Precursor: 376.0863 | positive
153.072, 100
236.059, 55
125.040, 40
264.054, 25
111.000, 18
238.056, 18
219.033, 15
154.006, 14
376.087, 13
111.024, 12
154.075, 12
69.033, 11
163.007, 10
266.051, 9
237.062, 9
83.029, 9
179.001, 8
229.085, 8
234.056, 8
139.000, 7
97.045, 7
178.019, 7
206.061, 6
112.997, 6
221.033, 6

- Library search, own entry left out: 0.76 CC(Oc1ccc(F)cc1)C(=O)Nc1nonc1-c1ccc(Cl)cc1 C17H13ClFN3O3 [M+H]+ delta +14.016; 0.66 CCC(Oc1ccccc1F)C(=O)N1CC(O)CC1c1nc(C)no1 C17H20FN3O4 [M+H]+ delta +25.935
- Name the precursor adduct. [M+H]+
- What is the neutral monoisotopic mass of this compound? 375.0786
- Neutral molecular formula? C18H15ClFN3O3
- Which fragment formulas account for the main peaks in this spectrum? 179.001 C8H4ClN2O+, 153.072 C9H10FO+, 125.040 C7H6FO+, 111.024 C6H4FO+, 111.000 C6H4Cl+, 97.045 C6H6F+, 83.029 C5H4F+, 69.033 C4H5O+
- Translate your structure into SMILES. CCC(Oc1ccccc1F)C(=O)Nc1nonc1-c1ccc(Cl)cc1
- Instrument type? Bruker timsTOF Pro 2
- Which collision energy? stepped 20/40/60 eV
- CCS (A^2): 181.6
